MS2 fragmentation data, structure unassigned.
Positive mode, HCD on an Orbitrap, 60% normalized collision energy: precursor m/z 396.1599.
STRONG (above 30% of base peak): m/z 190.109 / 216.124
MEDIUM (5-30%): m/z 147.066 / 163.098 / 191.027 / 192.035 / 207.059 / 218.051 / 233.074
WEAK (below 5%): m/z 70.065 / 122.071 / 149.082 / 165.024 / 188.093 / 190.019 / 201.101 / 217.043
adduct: [M+H]+
formula: C19H21N7OS
smiles: COc1cccc2sc(N3CCN(c4nc(C)nc5c4cnn5C)CC3)nc12
